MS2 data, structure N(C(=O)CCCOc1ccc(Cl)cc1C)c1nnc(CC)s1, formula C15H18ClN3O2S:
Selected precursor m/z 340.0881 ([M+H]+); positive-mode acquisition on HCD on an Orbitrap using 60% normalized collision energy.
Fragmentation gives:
{41.0384=3% C3H5+;43.0289=3%;69.0331=17% C4H5O+;75.0007=34%;88.0211=6%;113.0164=9% C4H5N2S+;130.0430=100% C4H8N3S+;155.0256=11% C8H8ClO+;156.0224=6% C5H6N3OS+}
